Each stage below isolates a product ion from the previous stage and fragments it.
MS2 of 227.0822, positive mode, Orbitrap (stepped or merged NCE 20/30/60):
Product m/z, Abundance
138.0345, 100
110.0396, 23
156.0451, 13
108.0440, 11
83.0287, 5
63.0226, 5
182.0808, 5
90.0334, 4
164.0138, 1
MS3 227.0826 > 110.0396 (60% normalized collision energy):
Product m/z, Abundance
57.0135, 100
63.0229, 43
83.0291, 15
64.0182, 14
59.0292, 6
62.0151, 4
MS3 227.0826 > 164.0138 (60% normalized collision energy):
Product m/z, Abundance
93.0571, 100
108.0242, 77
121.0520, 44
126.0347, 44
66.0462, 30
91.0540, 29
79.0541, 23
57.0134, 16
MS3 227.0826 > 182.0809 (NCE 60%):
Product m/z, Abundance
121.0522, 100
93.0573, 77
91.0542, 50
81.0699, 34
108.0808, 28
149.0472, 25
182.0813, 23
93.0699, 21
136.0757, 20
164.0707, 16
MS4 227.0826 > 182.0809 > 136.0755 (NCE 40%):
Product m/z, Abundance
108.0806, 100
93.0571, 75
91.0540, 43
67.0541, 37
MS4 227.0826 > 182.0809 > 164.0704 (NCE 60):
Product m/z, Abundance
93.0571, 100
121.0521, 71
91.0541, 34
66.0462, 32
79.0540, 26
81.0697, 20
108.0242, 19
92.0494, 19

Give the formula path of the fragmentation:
C10H12FN2O3+ -(C4H7NO3)-> C6H5FN+
C10H12FN2O3+ -(C2H9NO)-> C8H3FNO2+
C10H12FN2O3+ -(CFN)-> C9H12NO3+ -(CH2O2)-> C8H10NO+
C10H12FN2O3+ -(CFN)-> C9H12NO3+ -(H2O)-> C9H10NO2+
1. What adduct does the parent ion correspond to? [M+H]+
2. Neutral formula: C10H11FN2O3
3. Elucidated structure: O=C(NCC)Nc1cccc(F)c1C(=O)O
